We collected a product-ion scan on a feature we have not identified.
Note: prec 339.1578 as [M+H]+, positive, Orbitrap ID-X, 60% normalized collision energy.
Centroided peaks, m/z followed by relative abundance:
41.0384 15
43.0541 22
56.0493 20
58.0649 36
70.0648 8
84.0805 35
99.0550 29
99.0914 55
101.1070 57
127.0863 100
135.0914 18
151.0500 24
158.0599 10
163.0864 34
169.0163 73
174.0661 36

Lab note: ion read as [M+H]+, so M = 339.1578 - 1.0073 = 338.1505 Da.
Mass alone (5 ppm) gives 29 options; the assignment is C16H23ClN4O2, error -1.3 ppm, RDBE 7.
Top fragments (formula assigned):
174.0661 C9H8N3O+, loss of C7H16ClNO
169.0163 C7H6ClN2O+, loss of C9H18N2O
127.0863 C6H11N2O+, loss of C10H13ClN2O
101.1070 C5H13N2+, loss of C11H11ClN2O2
99.0914 C5H11N2+, loss of C11H13ClN2O2
Final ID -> Cc1c(Cl)cncc1NC(=O)N1CCCN(C(=O)C(C)C)CC1 | C16H23ClN4O2
